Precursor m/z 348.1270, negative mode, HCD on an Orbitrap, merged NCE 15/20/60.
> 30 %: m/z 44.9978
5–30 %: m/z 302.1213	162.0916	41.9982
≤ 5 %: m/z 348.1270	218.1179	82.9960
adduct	[M+HCOO]-
candidate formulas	C9H17N7O5 (-1.1 ppm), C17H21NO2S (-1.7 ppm), C11H20F3NO5 (-1.8 ppm), C9H23ClFN5OS (-2.6 ppm), C9H20ClF2N5O2 (+4.7 ppm); 16 CHNOPSFCl formulas within 5 ppm
formula	C17H21NO2S
groups	amide, alcohol, benzene ring, thiophene
smiles	CCC(C(=O)NCCC(O)c1cccs1)c1ccccc1
